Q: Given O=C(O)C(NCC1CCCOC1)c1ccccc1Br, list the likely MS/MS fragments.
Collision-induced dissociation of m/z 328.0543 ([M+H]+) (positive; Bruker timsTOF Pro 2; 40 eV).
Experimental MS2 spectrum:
MINOR [below 5%]: 81.070 [C6H9+] 106.042 [C7H6O+] 116.108 [C6H14NO+] 183.977 [C7H7BrN+] 212.955 [C8H6BrO2+] | INTERMEDIATE [5-30%]: 195.976 [C8H7BrN+] 197.992 [C8H9BrN+] | DOMINANT [above 30% of base peak]: 134.037 [C8H6O2+] 168.966 [C7H6Br+]
